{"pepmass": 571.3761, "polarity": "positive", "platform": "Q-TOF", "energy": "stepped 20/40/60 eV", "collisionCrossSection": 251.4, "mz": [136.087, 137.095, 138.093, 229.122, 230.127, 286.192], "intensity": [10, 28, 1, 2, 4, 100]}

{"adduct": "[2M+H]+", "formula": "C17H23N3O", "smiles": "CC(C)(C)c1ccc(OCc2nnc3n2CCCC3)cc1"}
